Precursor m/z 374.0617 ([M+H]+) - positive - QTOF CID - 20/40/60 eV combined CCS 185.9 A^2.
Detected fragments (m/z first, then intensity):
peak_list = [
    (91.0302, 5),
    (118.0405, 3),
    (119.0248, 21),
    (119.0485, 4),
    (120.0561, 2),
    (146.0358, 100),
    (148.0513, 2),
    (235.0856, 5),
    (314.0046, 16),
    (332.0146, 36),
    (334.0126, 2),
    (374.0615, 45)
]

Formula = C16H16BrN5O
Smiles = c1nnc2ccc(C(=O)Nc3cc(Br)ccc3NC(C)C)cn12
